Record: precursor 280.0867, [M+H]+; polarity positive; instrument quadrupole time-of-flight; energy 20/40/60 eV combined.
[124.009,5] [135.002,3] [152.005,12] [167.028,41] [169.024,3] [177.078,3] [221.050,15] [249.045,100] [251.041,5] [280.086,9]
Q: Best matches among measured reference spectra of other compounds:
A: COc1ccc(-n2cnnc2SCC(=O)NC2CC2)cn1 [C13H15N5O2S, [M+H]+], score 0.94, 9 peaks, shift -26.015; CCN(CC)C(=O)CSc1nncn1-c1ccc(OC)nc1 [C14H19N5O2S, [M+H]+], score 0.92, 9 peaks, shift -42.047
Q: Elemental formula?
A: C11H13N5O2S
Q: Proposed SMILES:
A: CNC(=O)CSc1nncn1-c1ccc(OC)nc1
